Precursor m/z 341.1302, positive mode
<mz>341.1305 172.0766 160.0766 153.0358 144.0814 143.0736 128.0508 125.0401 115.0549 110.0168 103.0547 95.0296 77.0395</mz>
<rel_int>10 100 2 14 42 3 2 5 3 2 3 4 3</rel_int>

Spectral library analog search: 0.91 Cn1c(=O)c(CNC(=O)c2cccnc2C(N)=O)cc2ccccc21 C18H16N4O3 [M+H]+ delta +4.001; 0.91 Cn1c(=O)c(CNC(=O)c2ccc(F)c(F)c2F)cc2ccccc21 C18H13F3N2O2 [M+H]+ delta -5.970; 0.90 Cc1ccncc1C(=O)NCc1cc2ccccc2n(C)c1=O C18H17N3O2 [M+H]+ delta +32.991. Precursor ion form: [M+H]+. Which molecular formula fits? C19H17FN2O3. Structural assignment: COc1cc(C(=O)NCc2cc3ccccc3n(C)c2=O)ccc1F. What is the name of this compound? 4-fluoro-3-methoxy-N-[(1-methyl-2-oxo-1,2-dihydroquinolin-3-yl)methyl]benzamide. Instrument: Bruker timsTOF Pro 2. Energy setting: 20/40/60 eV combined. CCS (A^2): 180.8.
